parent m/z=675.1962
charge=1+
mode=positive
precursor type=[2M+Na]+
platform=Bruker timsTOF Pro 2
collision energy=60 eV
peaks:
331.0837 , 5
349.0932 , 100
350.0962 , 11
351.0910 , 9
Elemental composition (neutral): C15H19ClN2O4.
